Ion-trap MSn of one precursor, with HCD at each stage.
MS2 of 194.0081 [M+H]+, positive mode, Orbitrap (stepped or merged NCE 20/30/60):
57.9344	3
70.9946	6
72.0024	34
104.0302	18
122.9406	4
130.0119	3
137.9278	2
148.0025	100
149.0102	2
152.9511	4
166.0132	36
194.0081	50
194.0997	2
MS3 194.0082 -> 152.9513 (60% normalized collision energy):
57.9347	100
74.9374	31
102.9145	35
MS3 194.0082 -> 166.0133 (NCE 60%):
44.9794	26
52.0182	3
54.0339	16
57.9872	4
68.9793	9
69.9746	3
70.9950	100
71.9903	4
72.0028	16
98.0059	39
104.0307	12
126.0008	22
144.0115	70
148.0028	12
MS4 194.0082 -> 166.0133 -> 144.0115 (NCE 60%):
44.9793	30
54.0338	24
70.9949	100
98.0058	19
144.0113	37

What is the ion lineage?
C6H6F2NO2S+ -(CO)-> C5H6F2NOS+
1. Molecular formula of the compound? C6H5F2NO2S
2. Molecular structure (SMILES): FC(F)(C(=O)O)c1nc(C)cs1
